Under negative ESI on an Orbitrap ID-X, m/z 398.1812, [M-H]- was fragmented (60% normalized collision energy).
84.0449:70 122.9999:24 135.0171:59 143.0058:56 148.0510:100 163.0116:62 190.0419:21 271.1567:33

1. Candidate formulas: C18H24F3N5O2 (+0.7 ppm), C15H28ClF6N3 (+2.2 ppm), C16H29F3N3O3P (-3.5 ppm), C21H31F2NS2 (+4.7 ppm); 40 CHNOPSFCl formulas within 5 ppm
2. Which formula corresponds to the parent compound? C18H24F3N5O2
3. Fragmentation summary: 271.1567 C15H19N4O-; 190.0419 C9H5FN3O-; 148.0510 C7H6N3O-; 84.0449 C4H6NO-
4. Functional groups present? lactam, urea, piperidine, pyrazole, trifluoromethyl
5. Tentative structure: O=C(Nc1cn(CC(F)(F)F)nc1C1CC1)N1CCC(N2CCCC2=O)CC1
